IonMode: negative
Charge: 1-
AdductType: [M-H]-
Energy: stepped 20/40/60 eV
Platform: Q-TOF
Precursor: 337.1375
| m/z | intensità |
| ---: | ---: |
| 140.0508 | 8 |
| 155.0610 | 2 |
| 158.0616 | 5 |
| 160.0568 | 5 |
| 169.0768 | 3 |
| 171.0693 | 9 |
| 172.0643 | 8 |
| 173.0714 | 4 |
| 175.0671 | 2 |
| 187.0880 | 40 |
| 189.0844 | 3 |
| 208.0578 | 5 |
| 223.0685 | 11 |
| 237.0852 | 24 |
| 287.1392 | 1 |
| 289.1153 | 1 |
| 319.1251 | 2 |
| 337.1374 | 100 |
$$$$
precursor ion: C17H19F2N2O3-
formula: C17H20F2N2O3
rdbe: 8
groups: alcohol; benzene ring; pyridine
smiles: Cc1cc(NCC2(O)CCOCC2)c2cc(OC(F)F)ccc2n1
